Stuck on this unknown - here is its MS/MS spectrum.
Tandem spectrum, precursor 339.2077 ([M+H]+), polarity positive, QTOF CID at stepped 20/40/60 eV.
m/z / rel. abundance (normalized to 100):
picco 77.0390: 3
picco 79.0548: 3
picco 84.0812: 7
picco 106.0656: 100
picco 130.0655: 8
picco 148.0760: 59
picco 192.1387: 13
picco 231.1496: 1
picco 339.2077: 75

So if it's [M+H]+, the molecule itself is 339.2077 - 1.0073 = 338.2004 Da.
Formula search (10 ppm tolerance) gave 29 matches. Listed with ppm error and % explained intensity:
C18H27FN2O3 -0.4 ppm, 100%
C21H26N2O2 +2.9 ppm, 100%
C18H30N2O2S -7.0 ppm, 100%
Fragment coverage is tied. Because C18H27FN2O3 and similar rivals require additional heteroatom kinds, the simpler C21H26N2O2 is chosen (+2.9 ppm; RDBE 10).
Taking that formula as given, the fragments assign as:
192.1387 C12H18NO+, loss of C9H9NO
148.0760 C9H10NO+, loss of C12H17NO
130.0655 C9H8N+, loss of C12H19NO2
106.0656 C7H8N+, loss of C14H19NO2
84.0812 C5H10N+, loss of C16H17NO2; tetrahydropyridinium (piperidine type)
79.0548 C6H7+, loss of C15H20N2O2
77.0390 C6H5+, loss of C15H22N2O2; phenyl
Likely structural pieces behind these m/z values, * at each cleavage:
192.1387 *N1CCC(Oc2ccc(C)cc2)CC1
148.0760 *Cc1ccccc1NC(C)=O
106.0656 *Cc1ccccc1N*
84.0812 *C1CCN(*)CC1
Annotation: CC(=O)Nc1ccccc1CN1CCC(Oc2ccc(C)cc2)CC1, C21H26N2O2
